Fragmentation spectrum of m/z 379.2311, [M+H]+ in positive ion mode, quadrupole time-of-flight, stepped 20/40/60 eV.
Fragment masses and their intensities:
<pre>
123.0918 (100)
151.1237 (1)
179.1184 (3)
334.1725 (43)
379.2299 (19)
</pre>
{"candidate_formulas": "C20H28F2N4O (+1.9 ppm), C22H34O3S (+2.5 ppm), C14H30F4N4O3 (-4.2 ppm); 39 CHNOPSFCl formulas within 10 ppm", "formula": "C20H28F2N4O", "neutral_losses": "C2H7N (dimethylamine or ethylamine) to 334.1725", "groups": "amide; tertiary amine; benzene ring; pyrazole; aryl fluoride", "smiles": "Cc1nn(C)c(C)c1CC(C)C(=O)NCC(c1c(F)cccc1F)N(C)C"}
